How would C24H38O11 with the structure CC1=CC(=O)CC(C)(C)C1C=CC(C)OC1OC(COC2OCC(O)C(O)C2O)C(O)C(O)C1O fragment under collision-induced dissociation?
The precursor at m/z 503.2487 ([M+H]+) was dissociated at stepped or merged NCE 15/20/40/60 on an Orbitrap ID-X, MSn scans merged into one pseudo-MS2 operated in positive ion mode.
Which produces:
strong (>30%): 133.101 137.096 191.143 209.154
medium (5-30%): 43.018 65.039 77.039 79.054 91.054 105.070 107.085 117.070 121.101 135.080 149.133 371.207
